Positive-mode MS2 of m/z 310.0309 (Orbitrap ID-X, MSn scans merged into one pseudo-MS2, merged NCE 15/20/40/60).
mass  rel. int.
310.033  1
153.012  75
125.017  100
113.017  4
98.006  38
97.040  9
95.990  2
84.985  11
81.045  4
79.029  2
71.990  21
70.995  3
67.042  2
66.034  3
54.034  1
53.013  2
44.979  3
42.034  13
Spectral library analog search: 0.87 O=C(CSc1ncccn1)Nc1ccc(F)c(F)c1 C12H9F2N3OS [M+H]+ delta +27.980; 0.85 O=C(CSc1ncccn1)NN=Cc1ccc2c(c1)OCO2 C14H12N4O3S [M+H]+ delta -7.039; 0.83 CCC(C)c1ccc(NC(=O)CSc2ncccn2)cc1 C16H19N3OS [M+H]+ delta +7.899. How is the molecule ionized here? [M+H]+. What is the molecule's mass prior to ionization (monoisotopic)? 309.0242. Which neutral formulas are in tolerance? C12H11N3O3S2 (-1.8 ppm), C11H6F2N5O2P (+2.9 ppm), C14H12ClNO3S (+3.2 ppm); 39 CHNOPSFCl formulas within 5 ppm. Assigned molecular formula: C12H11N3O3S2. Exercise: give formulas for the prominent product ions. 153.012 C6H5N2OS+, 125.017 C5H5N2S+, 113.017 C4H5N2S+, 98.006 C4H4NS+, 81.045 C4H5N2+, 71.990 C2H2NS+, 44.979 CHS+, 42.034 C2H4N+. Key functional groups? ester; amide; methoxy; thioether; thiophene; pyrimidine. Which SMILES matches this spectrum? COC(=O)c1sccc1NC(=O)CSc1ncccn1.
